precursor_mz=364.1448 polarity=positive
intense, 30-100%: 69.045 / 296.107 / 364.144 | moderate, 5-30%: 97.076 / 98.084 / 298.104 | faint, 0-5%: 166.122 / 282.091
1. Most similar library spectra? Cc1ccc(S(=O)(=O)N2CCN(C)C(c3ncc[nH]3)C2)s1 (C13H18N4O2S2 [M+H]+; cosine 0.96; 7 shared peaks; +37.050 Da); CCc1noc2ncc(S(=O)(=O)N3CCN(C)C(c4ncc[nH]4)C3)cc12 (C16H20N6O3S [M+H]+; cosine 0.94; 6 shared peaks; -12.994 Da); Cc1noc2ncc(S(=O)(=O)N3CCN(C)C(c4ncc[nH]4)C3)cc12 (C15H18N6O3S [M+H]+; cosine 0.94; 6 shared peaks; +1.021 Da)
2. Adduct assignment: [M+H]+
3. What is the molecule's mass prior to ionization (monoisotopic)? 363.1365
4. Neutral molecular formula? C16H21N5O3S
5. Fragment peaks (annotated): 296.107 C13H18N3O3S+, 98.084 C5H10N2+, 97.076 C5H9N2+, 69.045 C3H5N2+
6. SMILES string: CNC(=O)c1ccc(S(=O)(=O)N2CCN(C)C(c3ncc[nH]3)C2)cc1
7. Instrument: Bruker timsTOF Pro 2
8. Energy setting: 20 eV
9. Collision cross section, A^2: 187.1
